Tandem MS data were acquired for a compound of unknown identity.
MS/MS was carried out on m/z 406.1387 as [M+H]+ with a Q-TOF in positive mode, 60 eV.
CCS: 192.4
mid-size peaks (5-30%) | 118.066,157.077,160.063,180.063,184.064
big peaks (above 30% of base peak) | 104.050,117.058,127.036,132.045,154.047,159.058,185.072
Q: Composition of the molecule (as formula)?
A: C20H18F3N3O3
Q: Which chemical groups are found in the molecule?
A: lactam; methoxy; aniline nitrogen; benzene ring; trifluoromethyl
Q: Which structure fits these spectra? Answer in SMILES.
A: COCc1nc2cc(NC3CCN(c4ccccc4C(F)(F)F)C3=O)ccc2o1
